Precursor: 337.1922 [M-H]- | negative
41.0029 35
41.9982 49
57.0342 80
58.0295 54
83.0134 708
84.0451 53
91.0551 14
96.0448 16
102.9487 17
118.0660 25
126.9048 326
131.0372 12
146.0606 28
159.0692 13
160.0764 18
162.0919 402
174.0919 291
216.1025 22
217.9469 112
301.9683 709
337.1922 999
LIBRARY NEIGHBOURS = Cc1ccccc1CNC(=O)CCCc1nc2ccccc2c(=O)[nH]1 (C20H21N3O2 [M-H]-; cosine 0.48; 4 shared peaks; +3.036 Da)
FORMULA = C21H26N2O2
FRAGMENTS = 174.0919 C11H12NO-; 162.0919 C10H12NO-; 84.0451 C4H6NO-; 58.0295 C2H4NO-; 57.0342 C3H5O-
GROUPS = amide; benzene ring
SMILES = CC(NC(=O)CCCC(=O)NC(C)c1ccccc1)c1ccccc1
NAME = N,N'-bis(1-phenylethyl)pentanediamide
INSTRUMENT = Orbitrap ID-X
COLLISION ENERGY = NCE 20/45/60 merged
